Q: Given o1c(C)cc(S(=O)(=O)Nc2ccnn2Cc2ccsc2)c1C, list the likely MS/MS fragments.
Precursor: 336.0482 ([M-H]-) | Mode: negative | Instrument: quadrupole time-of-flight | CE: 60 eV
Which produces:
1) m/z 63.9620 intensité 20 "O2S-"
2) m/z 65.0142 intensité 7 "C3HN2-"
3) m/z 79.0189 intensité 22 "C5H3O-"
4) m/z 81.0328 intensité 78 "C5H5O-"
5) m/z 82.0407 intensité 72 "C3H4N3-"
6) m/z 82.9962 intensité 10 "C4H3S-"
7) m/z 91.0298 intensité 5
8) m/z 92.0259 intensité 9 "C4H2N3-"
9) m/z 93.0347 intensité 17 "C6H5O-"
10) m/z 94.0416 intensité 8 "C4H4N3-"
11) m/z 95.0497 intensité 100 "C6H7O-"
12) m/z 112.0226 intensité 5
13) m/z 132.0567 intensité 22
14) m/z 134.0717 intensité 6
15) m/z 137.0169 intensité 5
16) m/z 144.0569 intensité 14
17) m/z 163.0211 intensité 6
18) m/z 174.0677 intensité 20
19) m/z 176.0282 intensité 8 "C8H6N3S-"
20) m/z 178.0462 intensité 8
Collision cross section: 174.0
